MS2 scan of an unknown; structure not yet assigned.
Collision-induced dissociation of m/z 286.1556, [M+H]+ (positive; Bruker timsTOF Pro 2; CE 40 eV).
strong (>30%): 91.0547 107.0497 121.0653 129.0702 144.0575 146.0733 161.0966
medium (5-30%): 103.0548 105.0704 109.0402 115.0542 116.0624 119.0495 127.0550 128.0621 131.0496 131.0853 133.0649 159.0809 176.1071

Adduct [M+H]+ -> M = 286.1556 - 1.0073 = 285.1483 Da
With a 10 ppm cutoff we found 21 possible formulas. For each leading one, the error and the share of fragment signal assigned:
C16H19N3O2 +2.1 ppm, 100%
C11H20ClN7 +5.1 ppm, 88%
C9H16FN9O +7.5 ppm, 100%
Tied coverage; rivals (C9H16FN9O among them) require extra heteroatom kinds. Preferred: C16H19N3O2, +2.1 ppm, RDBE 9.
The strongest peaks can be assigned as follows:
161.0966 C11H13O+, loss of C5H7N3O
146.0733 C8H8N3+, loss of C8H12O2
121.0653 C8H9O+, loss of C8H11N3O
107.0497 C7H7O+, loss of C9H13N3O
91.0547 C7H7+, loss of C9H13N3O2; benzyl/tropylium
Possible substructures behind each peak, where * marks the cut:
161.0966 *CCCC(*)c1ccc(OC)cc1
121.0653 *C(*)c1ccc(OC)cc1
107.0497 *c1ccc(OC)cc1
Pretty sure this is 3-cyclopropyl-5-[2-(4-methoxyphenyl)pyrrolidin-1-yl]-1,2,4-oxadiazole, C16H19N3O2, SMILES COc1ccc(C2CCCN2c2nc(C3CC3)no2)cc1.
